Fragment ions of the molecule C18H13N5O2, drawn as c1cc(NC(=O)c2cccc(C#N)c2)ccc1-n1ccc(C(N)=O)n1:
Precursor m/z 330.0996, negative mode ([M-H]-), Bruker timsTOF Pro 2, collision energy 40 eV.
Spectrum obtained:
102.0350:999[C7H4N-] 157.0411:669 184.0515:666[C10H6N3O-] 133.0411:144 227.0570:90[C11H7N4O2-] 330.0984:38[C18H12N5O2-] 158.0363:37 287.0935:36[C17H11N4O-]
Collision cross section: 185.6
